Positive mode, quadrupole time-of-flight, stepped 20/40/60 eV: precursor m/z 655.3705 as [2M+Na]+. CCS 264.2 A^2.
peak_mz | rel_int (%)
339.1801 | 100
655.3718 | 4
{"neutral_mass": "316.1899", "formula": "C17H24N4O2", "precursor_ion": "C34H48N8NaO4+", "fragments": "339.1801 C17H24N4NaO2+"}
